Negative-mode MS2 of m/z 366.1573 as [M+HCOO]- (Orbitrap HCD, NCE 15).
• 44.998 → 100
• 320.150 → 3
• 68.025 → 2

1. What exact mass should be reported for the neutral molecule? 321.1590
2. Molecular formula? C18H19N5O
3. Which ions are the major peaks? 320.150 C18H18N5O-
4. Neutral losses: CH2O2 (formic acid from the adduct) to 320.150
5. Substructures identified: urea, benzene ring
6. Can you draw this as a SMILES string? O=C(NCCn1nccn1)NC(c1ccccc1)c1ccccc1
